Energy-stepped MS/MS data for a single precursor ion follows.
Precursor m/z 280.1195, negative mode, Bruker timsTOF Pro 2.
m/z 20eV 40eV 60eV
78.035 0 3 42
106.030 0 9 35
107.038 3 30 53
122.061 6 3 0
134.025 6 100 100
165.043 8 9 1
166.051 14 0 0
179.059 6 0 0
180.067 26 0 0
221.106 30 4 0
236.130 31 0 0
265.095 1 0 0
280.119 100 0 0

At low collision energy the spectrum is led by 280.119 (C14H18NO5-); at high energy, 134.025 (C7H4NO2-) takes over.
Question: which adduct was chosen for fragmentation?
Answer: [M-H]-
Question: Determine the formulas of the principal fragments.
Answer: 236.130 C13H18NO3-, 221.106 C12H15NO3-, 180.067 C9H10NO3-, 166.051 C8H8NO3-, 134.025 C7H4NO2-, 107.038 C6H5NO-, 106.030 C6H4NO-, 78.035 C5H4N-
Question: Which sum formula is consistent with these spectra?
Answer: C14H19NO5
Question: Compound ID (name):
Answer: 2-[2-(tert-butoxy)acetamido]-5-methoxybenzoic acid
Question: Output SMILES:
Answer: COc1ccc(NC(=O)COC(C)(C)C)c(C(=O)O)c1
